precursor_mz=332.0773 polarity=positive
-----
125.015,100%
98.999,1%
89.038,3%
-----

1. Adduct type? [M+H]+
2. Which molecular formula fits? C14H13ClF3N3O
3. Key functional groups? amide, benzene ring, pyrazole, trifluoromethyl, aryl chloride
4. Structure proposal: Cc1nn(Cc2ccccc2Cl)c(C)c1NC(=O)C(F)(F)F
5. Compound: N-[1-(2-chlorobenzyl)-3,5-dimethyl-1H-pyrazol-4-yl]-2,2,2-trifluoroacetamide
6. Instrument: Orbitrap ID-X
7. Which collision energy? NCE 60%
